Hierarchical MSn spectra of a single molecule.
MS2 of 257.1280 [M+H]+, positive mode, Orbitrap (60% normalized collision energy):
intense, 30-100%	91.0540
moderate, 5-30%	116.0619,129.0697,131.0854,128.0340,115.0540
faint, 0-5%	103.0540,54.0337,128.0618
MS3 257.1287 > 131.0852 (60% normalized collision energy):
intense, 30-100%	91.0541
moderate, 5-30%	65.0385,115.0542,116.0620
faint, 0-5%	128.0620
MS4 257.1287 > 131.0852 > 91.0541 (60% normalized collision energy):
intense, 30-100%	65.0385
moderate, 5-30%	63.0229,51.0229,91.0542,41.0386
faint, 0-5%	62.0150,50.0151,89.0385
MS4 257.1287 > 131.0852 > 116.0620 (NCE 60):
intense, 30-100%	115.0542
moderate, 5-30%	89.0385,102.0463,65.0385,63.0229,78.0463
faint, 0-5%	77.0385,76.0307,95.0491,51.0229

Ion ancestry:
C15H17N2O2+ -(C5H6N2O2)-> C10H11+ -(C3H4)-> C7H7+
C15H17N2O2+ -(C5H6N2O2)-> C10H11+ -(CH3)-> C9H8+
Molecular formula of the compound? C15H16N2O2. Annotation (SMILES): Cc1nc(C(=O)NC2CC(c3ccccc3)C2)co1.
